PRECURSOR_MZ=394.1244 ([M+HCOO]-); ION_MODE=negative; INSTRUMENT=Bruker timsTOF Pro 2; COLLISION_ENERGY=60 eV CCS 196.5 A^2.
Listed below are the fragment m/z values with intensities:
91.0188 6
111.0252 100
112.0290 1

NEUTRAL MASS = 349.1260
FORMULA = C17H20FN3O2S
FRAGMENTS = 111.0252 C6H4FO-, 91.0188 C6H3O-
GROUPS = urea, benzene ring, thiazole, aryl fluoride
SMILES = CC(COc1cccc(F)c1)NC(=O)NC(c1nccs1)C1CC1
